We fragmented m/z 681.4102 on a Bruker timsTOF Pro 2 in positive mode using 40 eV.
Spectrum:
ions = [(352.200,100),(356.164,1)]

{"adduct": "[2M+Na]+", "neutral_mass": "329.2103", "formula": "C19H27N3O2", "precursor_ion": "C38H54N6NaO4+", "fragments": "352.200 C19H27N3NaO2+"}
